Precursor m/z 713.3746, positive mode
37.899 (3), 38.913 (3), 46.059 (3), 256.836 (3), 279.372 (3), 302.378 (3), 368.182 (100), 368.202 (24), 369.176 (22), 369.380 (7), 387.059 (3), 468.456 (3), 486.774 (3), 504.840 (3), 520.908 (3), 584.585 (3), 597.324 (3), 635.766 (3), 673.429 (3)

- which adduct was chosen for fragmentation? [2M+Na]+
- What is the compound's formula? C16H23N7O2
- Instrument: Bruker timsTOF Pro 2
- CE: 60 eV
- Collision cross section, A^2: 268.5
